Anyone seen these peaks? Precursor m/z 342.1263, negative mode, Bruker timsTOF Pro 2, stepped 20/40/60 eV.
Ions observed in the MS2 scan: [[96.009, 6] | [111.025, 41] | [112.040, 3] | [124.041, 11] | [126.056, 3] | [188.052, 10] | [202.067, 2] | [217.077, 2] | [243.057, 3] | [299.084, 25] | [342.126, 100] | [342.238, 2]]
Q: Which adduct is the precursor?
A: [M-H]-
Q: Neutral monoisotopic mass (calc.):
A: 343.1332
Q: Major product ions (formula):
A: 299.084 C16H12FN2O3-, 188.052 C11H7FNO-, 126.056 C6H8NO2-, 124.041 C6H6NO2-, 111.025 C6H4FO-, 96.009 C4H2NO2-
Q: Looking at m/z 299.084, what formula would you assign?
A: C16H12FN2O3-
Q: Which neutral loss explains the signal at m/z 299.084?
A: C2H5N
Q: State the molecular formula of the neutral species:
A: C18H18FN3O3
Q: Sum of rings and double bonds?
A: 11
Q: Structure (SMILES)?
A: CN1CC(C(=O)NCc2ccnc(Oc3ccc(F)cc3)c2)CC1=O
